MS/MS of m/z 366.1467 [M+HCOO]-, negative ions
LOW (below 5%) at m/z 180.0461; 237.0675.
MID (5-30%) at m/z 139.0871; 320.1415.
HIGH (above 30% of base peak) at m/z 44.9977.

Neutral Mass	321.1489
Candidate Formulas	C16H20FN3O3 (-1.2 ppm), C11H21ClFN7O (+1.5 ppm), C19H19N3O2 (+2.4 ppm); 19 CHNOPSFCl formulas within 5 ppm
Formula	C16H20FN3O3
Fragments	320.1415 C16H19FN3O3-, 139.0871 C7H11N2O-
Neutral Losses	CH2O2 (formic acid from the adduct) to 320.1415
Rdbe	8
Groups	lactam; methoxy; urea; benzene ring; piperazine; aryl fluoride
Smiles	COc1cc(F)cc(CNC(=O)N2CCN(C3CC3)C(=O)C2)c1
Instrument	Orbitrap ID-X
Collision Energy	NCE 20
